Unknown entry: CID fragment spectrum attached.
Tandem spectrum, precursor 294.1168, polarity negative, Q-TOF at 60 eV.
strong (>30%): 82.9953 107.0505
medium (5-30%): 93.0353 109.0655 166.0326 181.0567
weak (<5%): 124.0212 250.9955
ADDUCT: [M-H]-
FORMULA: C15H21NO3S
SMILES: CC(c1cccs1)N(C)C(=O)C1CCCC(C(=O)O)C1
